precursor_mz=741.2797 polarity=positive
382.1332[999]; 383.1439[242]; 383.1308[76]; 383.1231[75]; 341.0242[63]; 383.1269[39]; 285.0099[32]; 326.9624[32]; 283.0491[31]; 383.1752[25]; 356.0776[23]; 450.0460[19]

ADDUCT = [2M+Na]+
FORMULA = C19H19F2N3O2
INSTRUMENT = Bruker timsTOF Pro 2
COLLISION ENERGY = 60 eV
CCS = 253.2
